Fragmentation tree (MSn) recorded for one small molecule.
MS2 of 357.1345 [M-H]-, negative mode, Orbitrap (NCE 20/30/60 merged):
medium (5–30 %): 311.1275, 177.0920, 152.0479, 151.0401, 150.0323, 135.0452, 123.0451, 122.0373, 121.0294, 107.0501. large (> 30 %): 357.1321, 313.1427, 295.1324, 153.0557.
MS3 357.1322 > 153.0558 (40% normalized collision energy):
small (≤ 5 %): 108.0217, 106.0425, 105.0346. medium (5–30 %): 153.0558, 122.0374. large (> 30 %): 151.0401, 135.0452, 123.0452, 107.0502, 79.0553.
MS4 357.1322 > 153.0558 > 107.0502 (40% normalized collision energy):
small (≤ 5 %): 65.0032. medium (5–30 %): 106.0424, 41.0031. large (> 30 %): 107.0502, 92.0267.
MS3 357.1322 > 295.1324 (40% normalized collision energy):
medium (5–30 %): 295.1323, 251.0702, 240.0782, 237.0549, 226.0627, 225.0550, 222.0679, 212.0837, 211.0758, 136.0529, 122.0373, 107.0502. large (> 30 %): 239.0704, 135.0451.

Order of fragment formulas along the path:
C20H21O6- -(C12H12O3)-> C8H9O3- -(CH2O2)-> C7H7O-
C20H21O6- -(CH2O3)-> C19H19O3-
formula: C20H22O6
class: Diphenylethers
name: 2-Hydroxy-6-[2-hydroxy-6-(hydroxymethyl)-4-methyl-phenoxy]-3-(3-methylbut-2-enyl)benzoic acid
smiles: CC(C)=CCc1ccc(Oc2c(O)cc(C)cc2CO)c(C(=O)O)c1O
